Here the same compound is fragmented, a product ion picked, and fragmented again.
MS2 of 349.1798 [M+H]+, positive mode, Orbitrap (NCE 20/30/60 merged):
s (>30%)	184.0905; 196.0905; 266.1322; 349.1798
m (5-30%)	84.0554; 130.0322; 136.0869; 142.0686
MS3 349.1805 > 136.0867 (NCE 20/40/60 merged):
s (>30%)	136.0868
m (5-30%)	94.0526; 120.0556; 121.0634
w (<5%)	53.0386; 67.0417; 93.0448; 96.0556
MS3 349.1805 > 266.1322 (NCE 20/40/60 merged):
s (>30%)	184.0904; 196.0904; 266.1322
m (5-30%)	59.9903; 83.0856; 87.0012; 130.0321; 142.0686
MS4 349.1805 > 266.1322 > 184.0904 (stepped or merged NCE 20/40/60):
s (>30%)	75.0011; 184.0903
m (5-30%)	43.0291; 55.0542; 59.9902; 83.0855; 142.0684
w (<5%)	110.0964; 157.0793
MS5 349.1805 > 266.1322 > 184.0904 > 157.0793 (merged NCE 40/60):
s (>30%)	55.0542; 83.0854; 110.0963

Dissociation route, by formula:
C16H25N6OS+ -(C9H15N3OS)-> C7H10N3+
C16H25N6OS+ -(C3H5N3)-> C13H20N3OS+ -(C5H6O)-> C8H14N3S+ -(CHN)-> C7H13N2S+
Question: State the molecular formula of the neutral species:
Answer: C16H24N6OS
Question: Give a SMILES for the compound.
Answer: Cn1ncnc1C1(O)CCN(c2nc(C3CCCCC3)ns2)CC1
